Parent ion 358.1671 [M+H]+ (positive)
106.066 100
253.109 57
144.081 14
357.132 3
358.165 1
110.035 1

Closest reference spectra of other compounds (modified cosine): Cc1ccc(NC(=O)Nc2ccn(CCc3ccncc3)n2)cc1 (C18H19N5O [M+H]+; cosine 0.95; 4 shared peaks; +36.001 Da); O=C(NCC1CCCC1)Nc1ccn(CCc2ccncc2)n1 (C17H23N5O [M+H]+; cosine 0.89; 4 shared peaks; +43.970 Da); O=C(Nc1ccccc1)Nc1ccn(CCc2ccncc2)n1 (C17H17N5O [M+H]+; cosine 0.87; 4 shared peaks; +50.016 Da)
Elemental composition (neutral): C21H19N5O
Lost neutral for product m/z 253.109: C7H7N
double_bond_equivalents: 15
Candidate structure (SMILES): O=C(Nc1ccn(CCc2ccncc2)n1)Nc1cccc2ccccc12
Instrument: Bruker timsTOF Pro 2
CE: 20 eV
CCS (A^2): 180.2
